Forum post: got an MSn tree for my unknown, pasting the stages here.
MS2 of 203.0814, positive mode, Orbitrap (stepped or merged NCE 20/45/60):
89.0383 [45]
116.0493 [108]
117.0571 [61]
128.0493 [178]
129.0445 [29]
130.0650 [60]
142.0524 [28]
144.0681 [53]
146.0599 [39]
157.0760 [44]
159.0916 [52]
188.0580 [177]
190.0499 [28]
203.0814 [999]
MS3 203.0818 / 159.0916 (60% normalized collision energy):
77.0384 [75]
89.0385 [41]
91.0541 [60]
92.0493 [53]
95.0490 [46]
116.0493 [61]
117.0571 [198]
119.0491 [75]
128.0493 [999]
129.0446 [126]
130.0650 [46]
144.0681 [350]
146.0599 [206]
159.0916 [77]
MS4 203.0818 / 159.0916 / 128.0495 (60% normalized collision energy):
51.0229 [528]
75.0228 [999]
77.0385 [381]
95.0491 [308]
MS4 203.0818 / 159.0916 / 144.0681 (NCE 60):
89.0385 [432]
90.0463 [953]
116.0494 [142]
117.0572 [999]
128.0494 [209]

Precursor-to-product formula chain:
C11H11N2O2+, minus CO2 gives C10H11N2+, minus CH5N gives C9H6N+
C11H11N2O2+, minus CO2 gives C10H11N2+, minus CH3 gives C9H8N2+
What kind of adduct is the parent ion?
[M+H]+
Top-ranked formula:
C11H10N2O2
Best-matching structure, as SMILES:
CNc1cc(C(=O)O)c2ccccc2n1
